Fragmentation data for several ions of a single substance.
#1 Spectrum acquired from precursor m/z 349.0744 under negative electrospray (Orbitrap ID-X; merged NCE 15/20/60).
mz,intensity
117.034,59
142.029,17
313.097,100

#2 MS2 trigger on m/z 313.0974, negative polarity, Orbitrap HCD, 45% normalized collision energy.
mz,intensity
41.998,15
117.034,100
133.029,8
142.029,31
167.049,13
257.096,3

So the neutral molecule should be 314.1050 from 349.0744 as [M+Cl]-, 314.1047 from 313.0974 as [M-H]-.
1. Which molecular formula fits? C20H14N2O2
2. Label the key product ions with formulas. from the [M-H]- precursor, 142.029 C9H4NO-, 117.034 C8H5O-, 41.998 CNO-
3. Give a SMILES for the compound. O=C(NN=Cc1cccc2ccccc12)c1cc2ccccc2o1
4. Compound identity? N'-(1-naphthylmethylene)-1-benzofuran-2-carbohydrazide
